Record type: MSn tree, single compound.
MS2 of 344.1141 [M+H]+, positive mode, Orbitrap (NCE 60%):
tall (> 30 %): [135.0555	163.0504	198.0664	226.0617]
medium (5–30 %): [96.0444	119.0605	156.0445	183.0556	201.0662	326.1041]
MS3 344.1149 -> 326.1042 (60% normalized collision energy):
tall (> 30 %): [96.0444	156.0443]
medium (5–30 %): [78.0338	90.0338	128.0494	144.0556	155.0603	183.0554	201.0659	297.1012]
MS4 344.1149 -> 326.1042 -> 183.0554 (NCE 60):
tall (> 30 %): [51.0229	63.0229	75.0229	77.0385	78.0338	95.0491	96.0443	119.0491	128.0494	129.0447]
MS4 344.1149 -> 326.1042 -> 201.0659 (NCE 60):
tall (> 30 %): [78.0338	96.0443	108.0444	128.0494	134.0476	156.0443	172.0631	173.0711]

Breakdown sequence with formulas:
C19H14N5O2+ -(H2O)-> C19H12N5O+ -(C8H5N3)-> C11H7N2O+
Assigned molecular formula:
C19H13N5O2
What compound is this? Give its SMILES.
O=C(Nc1ccc2nc(-c3ccco3)[nH]c2c1)c1cccn2ccnc12
